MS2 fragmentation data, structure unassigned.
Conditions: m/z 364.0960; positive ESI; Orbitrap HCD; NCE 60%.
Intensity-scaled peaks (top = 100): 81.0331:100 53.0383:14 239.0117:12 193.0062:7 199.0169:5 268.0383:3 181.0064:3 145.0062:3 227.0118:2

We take [M+H]+, so the intact neutral weighs 364.0960 - 1.0073 = 363.0887 Da.
Even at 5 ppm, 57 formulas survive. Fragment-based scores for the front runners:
C14H19F2N3O2S2 +0.1 ppm, 100%
C16H17N3O5S -0.5 ppm, 100%
C15H19ClFNO6 +0.6 ppm, 98%
C11H18ClN7O3S +1.9 ppm, 98%
C10H18N7O4PS +2.4 ppm, 100%
Tied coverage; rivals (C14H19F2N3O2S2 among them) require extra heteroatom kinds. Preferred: C16H17N3O5S, -0.5 ppm, RDBE 10.
Diagnostic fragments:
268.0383 C10H10N3O4S+, loss of C6H8O
239.0117 C9H7N2O4S+, loss of C7H11NO
199.0169 C7H7N2O3S+, loss of C9H11NO2
193.0062 C8H5N2O2S+, loss of C8H13NO3
81.0331 C5H5O+, loss of C11H13N3O4S
53.0383 C4H5+, loss of C12H13N3O5S
Proposed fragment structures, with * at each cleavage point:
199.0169 *C(=O)Nc1nc(C(=O)OCC)cs1
81.0331 *Cc1ccco1
The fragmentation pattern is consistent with CCOC(=O)c1csc(NC(=O)C2CC(=O)N(Cc3ccco3)C2)n1, formula C16H17N3O5S.
